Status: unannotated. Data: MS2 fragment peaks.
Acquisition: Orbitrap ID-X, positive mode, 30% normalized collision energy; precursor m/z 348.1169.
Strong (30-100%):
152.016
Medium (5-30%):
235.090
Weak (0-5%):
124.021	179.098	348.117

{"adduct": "[M+H]+", "formula": "C17H18FN3O2S", "smiles": "CSc1ncccc1C(=O)N1CCC(COc2ccc(F)cn2)C1"}
